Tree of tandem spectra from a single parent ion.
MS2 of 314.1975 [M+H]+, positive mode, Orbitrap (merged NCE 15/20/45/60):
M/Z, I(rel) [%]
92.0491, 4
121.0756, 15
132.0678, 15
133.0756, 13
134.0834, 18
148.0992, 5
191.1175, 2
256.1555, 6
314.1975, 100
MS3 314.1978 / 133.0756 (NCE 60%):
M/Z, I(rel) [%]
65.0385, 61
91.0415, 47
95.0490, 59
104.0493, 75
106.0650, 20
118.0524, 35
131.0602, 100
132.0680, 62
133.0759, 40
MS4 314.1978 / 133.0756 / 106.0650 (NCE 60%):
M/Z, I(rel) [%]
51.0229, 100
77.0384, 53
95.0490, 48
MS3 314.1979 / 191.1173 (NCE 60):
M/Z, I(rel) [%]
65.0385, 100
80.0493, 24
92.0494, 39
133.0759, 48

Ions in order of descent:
C17H24N5O+, minus C9H15N3O gives C8H9N2+, minus CHN gives C7H8N+
C17H24N5O+, minus C6H9N3 gives C11H15N2O+
{"formula": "C17H23N5O", "smiles": "Cc1cnc(NCc2ccnc(N3CCOC(C)C3)c2)nc1C"}
